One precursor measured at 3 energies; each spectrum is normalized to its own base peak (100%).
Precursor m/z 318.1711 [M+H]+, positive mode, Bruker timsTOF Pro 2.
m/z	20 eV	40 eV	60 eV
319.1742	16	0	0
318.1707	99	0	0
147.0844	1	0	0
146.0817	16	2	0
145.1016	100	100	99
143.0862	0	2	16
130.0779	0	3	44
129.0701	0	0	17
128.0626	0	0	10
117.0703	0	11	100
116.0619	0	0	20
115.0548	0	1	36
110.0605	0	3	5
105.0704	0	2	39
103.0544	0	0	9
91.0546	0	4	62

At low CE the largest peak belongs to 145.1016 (C11H13+); by high CE, 117.0703 (C9H9+) is largest.
{"fragments": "146.0817 C6H12NO3+; 145.1016 C11H13+; 143.0862 C11H11+; 130.0779 C10H10+; 129.0701 C10H9+; 128.0626 C10H8+; 117.0703 C9H9+; 116.0619 C9H8+", "formula": "C18H23NO4", "smiles": "C1CCc2ccccc2C1(C)C(=O)N1CCC(O)(C(=O)O)CC1"}
